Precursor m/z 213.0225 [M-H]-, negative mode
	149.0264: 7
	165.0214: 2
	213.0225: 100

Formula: C7H4F2N4O2. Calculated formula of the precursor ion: C7H3F2N4O2-. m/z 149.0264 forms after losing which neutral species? CHFO2. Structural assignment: O=C(O)c1cnc2ncnn2c1C(F)F. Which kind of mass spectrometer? Orbitrap ID-X. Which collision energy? NCE 20%.
